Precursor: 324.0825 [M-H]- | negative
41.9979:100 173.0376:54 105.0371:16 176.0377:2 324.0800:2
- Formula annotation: C14H16FN3O3S
- Fragment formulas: 41.9979 CNO-
- Marker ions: 41.9979 = cyanate
- Assigned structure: CCOCCSc1nnc(CNC(=O)c2ccc(F)cc2)o1
- MS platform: Orbitrap ID-X
- Energy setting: 15% (normalized)
